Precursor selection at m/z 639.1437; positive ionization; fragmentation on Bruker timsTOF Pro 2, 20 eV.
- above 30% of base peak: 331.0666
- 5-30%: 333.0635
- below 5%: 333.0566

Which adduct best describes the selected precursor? [2M+Na]+. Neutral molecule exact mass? 308.0766. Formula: C13H16N4OS2. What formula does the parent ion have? C26H32N8NaO2S4+.
